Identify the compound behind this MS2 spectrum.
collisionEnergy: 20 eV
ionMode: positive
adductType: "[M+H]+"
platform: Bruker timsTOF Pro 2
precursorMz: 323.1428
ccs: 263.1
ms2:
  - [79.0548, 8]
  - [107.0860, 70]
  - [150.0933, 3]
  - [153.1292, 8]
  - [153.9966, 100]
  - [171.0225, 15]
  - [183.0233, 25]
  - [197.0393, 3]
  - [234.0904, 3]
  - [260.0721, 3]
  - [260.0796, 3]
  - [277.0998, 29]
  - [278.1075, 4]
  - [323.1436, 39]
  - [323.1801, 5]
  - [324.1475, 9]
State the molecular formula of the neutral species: C16H22N2O3S
Assigned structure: CCOC1CC(NC(=O)c2cc(C(N)=O)cs2)C12CCCC2
Known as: N2-{3-ethoxyspiro[3.4]octan-1-yl}thiophene-2,4-dicarboxamide
